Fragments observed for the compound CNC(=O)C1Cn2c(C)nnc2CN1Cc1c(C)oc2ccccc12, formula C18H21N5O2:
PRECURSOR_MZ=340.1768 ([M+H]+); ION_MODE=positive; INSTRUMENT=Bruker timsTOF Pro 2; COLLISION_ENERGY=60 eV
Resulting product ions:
          MZ          int          Ion
======================================
     145.065          100      C10H9O+
     137.083           71      C6H9N4+
     115.055           55        C9H7+
      91.055           25        C7H7+
      96.056           21      C4H6N3+
     117.070           21        C9H9+
     110.072           19      C5H8N3+
      84.057           14      C3H6N3+
     127.055           10       C10H7+
     135.067            8      C6H7N4+
     144.057            4
     172.076            4    C11H10NO+
